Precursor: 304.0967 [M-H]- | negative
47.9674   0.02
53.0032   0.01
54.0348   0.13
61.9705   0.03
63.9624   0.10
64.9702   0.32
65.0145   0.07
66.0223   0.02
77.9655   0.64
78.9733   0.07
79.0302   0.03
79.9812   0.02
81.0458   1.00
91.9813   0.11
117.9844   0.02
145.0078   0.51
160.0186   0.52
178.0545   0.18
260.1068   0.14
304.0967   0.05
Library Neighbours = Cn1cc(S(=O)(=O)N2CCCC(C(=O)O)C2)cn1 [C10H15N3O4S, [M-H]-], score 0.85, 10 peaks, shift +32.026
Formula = C11H19N3O5S
Smiles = CC(C)C(C)(O)CNS(=O)(=O)c1cnn(CC(=O)O)c1
Instrument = Orbitrap ID-X, MSn scans merged into one pseudo-MS2
Collision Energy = merged NCE 20/30/40/60
